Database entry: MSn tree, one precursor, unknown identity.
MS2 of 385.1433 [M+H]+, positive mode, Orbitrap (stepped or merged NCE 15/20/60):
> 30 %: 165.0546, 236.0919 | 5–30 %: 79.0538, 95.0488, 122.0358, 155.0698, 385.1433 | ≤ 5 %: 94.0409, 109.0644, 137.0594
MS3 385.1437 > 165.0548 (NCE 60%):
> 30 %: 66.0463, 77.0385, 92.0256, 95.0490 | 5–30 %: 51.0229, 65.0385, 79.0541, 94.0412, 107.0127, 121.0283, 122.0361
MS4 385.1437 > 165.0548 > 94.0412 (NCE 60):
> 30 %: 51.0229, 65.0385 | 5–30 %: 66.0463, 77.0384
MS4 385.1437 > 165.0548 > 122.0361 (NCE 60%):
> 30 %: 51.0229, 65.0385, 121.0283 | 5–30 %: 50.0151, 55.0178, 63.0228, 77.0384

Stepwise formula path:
C17H25N2O6S+ -(C8H16N2O3S)-> C9H9O3+ -(C3H3O2)-> C6H6O+
C17H25N2O6S+ -(C8H16N2O3S)-> C9H9O3+ -(C2H3O)-> C7H6O2+
Formula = C17H24N2O6S
Smiles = COc1ccc(C(=O)NCCC(=O)NC(CCSC)C(=O)O)cc1OC
